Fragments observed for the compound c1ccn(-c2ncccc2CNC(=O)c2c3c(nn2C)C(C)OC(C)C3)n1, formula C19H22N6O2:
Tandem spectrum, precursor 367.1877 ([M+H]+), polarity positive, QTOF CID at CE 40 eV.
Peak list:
149.0715:999 158.0718:866 193.0978:283 131.0607:230 175.0871:160 147.0918:58 118.0525:28 106.0655:27 157.0634:21
CCS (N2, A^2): 192.0
